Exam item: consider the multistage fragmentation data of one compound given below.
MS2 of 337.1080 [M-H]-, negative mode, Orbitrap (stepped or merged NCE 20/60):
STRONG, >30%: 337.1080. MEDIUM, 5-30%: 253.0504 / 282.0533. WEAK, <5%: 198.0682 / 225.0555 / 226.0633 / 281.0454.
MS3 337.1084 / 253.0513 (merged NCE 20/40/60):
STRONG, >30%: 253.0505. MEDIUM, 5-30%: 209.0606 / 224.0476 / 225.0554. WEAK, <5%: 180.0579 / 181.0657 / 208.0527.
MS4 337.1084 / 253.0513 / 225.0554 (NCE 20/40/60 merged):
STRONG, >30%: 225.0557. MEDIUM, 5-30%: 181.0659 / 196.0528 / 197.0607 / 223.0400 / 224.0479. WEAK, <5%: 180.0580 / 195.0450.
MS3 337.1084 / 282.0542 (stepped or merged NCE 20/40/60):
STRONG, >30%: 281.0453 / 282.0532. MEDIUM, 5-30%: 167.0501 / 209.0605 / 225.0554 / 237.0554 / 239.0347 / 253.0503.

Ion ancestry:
C20H17O5-, minus C5H8O gives C15H9O4-, minus CO gives C14H9O3-
C20H17O5-, minus C4H7 gives C16H10O5-
formula: C20H18O5
class: Phenylpropanoids and polyketides > Isoflavonoids
np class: Shikimates and Phenylpropanoids; Isoflavonoids
smiles: CC(C)=CCc1c(O)cc(O)c2c(=O)c(-c3ccc(O)cc3)coc12
name: Lupiwighteone
reported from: Glycyrrhiza uralensis, Vigna angularis, Glycyrrhiza inflata, among others
